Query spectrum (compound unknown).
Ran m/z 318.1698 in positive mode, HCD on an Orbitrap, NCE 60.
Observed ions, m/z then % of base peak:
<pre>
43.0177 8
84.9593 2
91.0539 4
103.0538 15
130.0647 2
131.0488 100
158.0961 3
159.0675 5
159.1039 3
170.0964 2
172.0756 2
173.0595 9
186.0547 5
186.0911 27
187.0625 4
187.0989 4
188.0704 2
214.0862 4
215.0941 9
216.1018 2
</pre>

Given [M+H]+, one obtains M = 318.1698 - 1.0073 = 317.1625 Da.
How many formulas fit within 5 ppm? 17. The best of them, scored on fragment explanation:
C18H23NO4 -0.6 ppm, 99%
C8H21F2N7O4 +0.7 ppm, 30%
C9H25FN5O4P -0.9 ppm, 30%
C12H24N5O3P +2.7 ppm, 28%
C11H20FN7O3 +4.3 ppm, 42%
Chosen: C18H23NO4. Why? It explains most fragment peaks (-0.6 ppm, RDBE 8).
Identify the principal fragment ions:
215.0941 C13H13NO2+, loss of C5H11O2
186.0911 C12H12NO+, loss of C6H12O3
173.0595 C11H9O2+, loss of C7H15NO2
131.0488 C9H7O+, loss of C9H17NO3
103.0538 C8H7+, loss of C10H17NO4
Which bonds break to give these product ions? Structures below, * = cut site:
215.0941 *CCCN1C(=O)C(O)=C(*)C1c1ccccc1
173.0595 *C(O)=C(C(C)=O)C(*)c1ccccc1
ID: CC(=O)C1=C(O)C(=O)N(CCCOC(C)C)C1c1ccccc1  FORMULA: C18H23NO4
